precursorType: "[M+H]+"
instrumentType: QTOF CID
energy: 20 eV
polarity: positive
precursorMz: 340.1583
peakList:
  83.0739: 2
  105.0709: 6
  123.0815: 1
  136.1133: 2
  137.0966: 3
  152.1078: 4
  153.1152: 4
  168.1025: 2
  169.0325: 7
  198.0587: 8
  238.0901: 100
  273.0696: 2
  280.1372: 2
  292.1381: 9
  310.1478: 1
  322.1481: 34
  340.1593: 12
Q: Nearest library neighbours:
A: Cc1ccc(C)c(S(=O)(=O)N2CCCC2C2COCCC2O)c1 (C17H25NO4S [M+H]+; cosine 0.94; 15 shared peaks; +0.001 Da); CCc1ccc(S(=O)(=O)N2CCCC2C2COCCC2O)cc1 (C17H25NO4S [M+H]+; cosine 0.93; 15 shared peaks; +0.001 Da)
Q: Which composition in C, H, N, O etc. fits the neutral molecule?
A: C17H25NO4S
Q: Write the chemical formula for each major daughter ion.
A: 322.1481 C17H24NO3S+; 292.1381 C16H22NO2S+; 238.0901 C12H16NO2S+; 198.0587 C9H12NO2S+; 169.0325 C8H9O2S+
Q: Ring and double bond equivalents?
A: 6
Q: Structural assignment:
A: CCc1ccccc1S(=O)(=O)N1CCCC1C1COCCC1O
